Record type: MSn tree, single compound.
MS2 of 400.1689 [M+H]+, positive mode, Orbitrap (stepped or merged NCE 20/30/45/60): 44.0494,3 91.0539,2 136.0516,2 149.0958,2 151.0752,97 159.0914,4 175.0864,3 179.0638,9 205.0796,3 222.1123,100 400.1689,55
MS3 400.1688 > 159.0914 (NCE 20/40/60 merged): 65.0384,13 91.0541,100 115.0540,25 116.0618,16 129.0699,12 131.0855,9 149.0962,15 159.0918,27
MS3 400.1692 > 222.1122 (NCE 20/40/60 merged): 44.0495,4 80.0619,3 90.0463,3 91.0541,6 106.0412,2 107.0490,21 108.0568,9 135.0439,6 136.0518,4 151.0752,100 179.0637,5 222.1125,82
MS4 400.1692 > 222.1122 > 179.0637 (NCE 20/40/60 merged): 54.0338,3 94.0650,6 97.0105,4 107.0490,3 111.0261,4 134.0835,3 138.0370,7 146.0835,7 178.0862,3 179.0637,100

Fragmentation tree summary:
C21H26N3O3S+ -(C9H10N2S)-> C12H16NO3+
{"formula": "C21H25N3O3S", "smiles": "COc1ccc(CC(=O)NCCn2nc(C)c(-c3ccsc3)c2C)cc1OC"}
